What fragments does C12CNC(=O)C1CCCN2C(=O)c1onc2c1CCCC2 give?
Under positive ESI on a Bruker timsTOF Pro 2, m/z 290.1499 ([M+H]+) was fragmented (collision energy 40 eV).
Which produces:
205.1340 3
167.0818 8
150.0555 100
149.0715 4
141.1035 8
139.0875 16
124.0762 39
122.0607 32
104.0491 4
99.0563 8
97.0401 4
96.0814 24
94.0651 11
93.0579 5
82.0291 7
81.0704 5
81.0590 4
81.0336 11
80.0139 23
77.0392 5
CCS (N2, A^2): 169.4
